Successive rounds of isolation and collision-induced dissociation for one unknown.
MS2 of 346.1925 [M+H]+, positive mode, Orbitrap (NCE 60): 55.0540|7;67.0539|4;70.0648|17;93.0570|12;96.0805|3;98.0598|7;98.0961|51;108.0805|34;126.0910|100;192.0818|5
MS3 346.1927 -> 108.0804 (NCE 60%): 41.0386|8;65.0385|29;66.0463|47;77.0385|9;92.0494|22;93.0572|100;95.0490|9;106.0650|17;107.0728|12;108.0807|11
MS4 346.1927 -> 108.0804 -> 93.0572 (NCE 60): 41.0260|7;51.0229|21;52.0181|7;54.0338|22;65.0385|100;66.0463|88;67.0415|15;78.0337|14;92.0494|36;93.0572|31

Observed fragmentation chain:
C19H25FN3O2+ -(C12H15FN2O2)-> C7H10N+ -(CH3)-> C6H7N+
- MolecularFormula: C19H24FN3O2
- Proposed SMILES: CN1CCC(C(=O)N2CCCC(c3nc4ccc(F)cc4o3)C2)CC1
